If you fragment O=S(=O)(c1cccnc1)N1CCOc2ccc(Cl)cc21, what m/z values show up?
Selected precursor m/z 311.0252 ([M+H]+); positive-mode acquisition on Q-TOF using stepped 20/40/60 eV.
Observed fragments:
79.0419;83 96.0447;5
104.0498;4 105.0574;3
140.0267;4 144.0118;100
154.0059;8 168.0215;9
169.0291;12 311.0258;23
Collision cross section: 166.0
